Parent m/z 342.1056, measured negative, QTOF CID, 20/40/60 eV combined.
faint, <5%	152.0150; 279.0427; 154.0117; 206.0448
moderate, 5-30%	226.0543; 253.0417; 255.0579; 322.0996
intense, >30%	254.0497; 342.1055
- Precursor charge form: [M-H]-
- exact_mass_neutral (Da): 343.1132
- Candidate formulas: C11H23FN3O4PS (-0.6 ppm), C18H15F2N3O2 (-1.0 ppm), C20H19ClFNO (-3.0 ppm), C10H22FN5O3S2 (-5.6 ppm); 71 CHNOPSFCl formulas within 10 ppm
- Predicted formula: C18H15F2N3O2
- Top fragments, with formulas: 322.0996 C18H13FN3O2-
- Which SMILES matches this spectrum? CC(C)c1noc(-c2ccccc2C(=O)Nc2ccc(F)cc2F)n1
- Name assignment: N-(2,4-difluorophenyl)-2-[3-(propan-2-yl)-1,2,4-oxadiazol-5-yl]benzamide
